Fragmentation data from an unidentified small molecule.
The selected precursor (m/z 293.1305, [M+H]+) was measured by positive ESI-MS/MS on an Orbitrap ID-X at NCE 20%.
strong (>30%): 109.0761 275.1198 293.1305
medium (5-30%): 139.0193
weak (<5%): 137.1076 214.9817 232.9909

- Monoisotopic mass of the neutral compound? 292.1223
- Annotated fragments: 275.1198 C15H16FN2O2+; 139.0193 C7H4FO2+; 109.0761 C6H9N2+
- Give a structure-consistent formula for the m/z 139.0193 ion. C7H4FO2+
- Write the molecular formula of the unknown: C15H17FN2O3
- Which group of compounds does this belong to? Benzene and substituted derivatives / Benzoic acids and derivatives
- So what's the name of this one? Acoramidis
- Structure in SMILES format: Cc1n[nH]c(C)c1CCCOc1cc(C(=O)O)ccc1F
